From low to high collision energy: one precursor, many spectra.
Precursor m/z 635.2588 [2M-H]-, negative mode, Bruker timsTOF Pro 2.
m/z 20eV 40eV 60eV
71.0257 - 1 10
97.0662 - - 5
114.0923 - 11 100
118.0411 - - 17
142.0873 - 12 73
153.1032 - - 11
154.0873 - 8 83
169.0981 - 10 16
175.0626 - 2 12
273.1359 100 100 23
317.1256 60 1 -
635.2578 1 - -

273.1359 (C14H17N4O2-) is most intense at low collision energy but is overtaken by 114.0923 (C6H12NO-) at high collision energy.
Q: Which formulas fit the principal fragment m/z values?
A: 317.1256 C15H17N4O4-; 273.1359 C14H17N4O2-; 175.0626 C8H7N4O-; 154.0873 C8H12NO2-; 142.0873 C7H12NO2-; 118.0411 C6H4N3-; 114.0923 C6H12NO-; 71.0257 C2H3N2O-
Q: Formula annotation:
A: C15H18N4O4
Q: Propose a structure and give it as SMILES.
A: N(Cc1nc(-c2ccncc2)no1)C(=O)C(C(=O)O)C(C)(C)C
